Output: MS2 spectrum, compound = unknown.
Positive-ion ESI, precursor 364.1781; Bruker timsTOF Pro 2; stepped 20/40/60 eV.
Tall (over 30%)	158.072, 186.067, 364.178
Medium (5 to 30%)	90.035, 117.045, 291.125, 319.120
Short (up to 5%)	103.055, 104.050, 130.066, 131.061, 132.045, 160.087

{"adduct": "[M+H]+", "precursor_ion": "C20H22N5O2+", "neutral_losses": "C2H7N (dimethylamine or ethylamine) to 319.120", "formula": "C20H21N5O2", "smiles": "Cc1nnc(-c2ccc(C(=O)Nc3ccc(CC(=O)N(C)C)cc3)cc2)[nH]1"}
